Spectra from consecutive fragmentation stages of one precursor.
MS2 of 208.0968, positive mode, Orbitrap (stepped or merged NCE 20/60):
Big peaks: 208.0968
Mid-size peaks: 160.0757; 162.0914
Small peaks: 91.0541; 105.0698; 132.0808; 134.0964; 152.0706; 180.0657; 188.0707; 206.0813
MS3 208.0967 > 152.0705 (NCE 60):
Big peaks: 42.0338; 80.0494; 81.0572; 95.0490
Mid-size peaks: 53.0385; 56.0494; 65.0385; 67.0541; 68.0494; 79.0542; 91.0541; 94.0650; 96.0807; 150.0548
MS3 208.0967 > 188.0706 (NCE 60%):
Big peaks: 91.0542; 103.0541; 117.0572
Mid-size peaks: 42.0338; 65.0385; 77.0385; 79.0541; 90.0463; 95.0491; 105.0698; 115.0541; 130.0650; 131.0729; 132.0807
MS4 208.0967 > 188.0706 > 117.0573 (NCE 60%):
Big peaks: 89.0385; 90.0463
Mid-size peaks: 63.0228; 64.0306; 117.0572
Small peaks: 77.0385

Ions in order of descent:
C11H14NO3+ -(C3H4O)-> C8H10NO2+
C11H14NO3+ -(H4O)-> C11H10NO2+ -(C3H3O2)-> C8H7N+
adduct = [M+H]+
formula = C11H13NO3
smiles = C1CCCc2c1c(C(=O)O)cn(C)c2=O
